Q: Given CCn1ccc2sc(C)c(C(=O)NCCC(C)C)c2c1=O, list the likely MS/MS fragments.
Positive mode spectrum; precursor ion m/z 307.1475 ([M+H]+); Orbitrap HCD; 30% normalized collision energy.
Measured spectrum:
{"ms2": {"307.1478": [13, "C16H23N2O2S+"],"289.1371": [8, "C16H21N2OS+"],"220.0426": [100, "C11H10NO2S+"],"219.0586": [48, "C11H11N2OS+"]}}
